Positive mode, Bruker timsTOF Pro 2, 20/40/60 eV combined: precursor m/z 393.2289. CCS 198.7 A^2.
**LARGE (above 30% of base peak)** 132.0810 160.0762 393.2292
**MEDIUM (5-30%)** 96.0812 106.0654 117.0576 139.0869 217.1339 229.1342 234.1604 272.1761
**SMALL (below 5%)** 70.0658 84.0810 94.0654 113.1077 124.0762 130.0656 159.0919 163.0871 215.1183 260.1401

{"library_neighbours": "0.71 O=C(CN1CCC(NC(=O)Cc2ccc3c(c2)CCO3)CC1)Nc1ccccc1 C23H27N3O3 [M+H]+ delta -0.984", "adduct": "[M+H]+", "candidate_formulas": "C23H28N4O2 (+1.0 ppm), C22H32O6 (+4.4 ppm), C16H33FN6S2 (+6.1 ppm), C20H32N4O2S (-7.6 ppm); 54 CHNOPSFCl formulas within 10 ppm", "formula": "C23H28N4O2", "smiles": "O=C(CN1CCC(NC(=O)C2CCCc3cccnc32)CC1)Nc1ccccc1"}
